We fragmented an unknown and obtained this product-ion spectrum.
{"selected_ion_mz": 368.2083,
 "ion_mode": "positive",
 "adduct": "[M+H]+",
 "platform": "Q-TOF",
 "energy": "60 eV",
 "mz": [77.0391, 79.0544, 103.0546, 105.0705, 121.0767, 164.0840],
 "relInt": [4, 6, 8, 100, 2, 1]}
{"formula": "C20H25N5O2", "smiles": "Cc1ccc(CN2CCC(NC(=O)NC3CCc4[nH]ncc4C3)C2=O)cc1"}
